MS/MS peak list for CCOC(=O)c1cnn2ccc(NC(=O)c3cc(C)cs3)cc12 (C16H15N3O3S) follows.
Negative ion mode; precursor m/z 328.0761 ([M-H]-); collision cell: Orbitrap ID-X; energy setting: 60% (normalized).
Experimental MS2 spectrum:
30-100% at m/z 97.0111.
5-30% at m/z 56.9798,113.0139,156.0194,157.0273,158.0351,184.0143,230.0561.
0-5% at m/z 41.9980,89.0139,101.0139,202.0246.
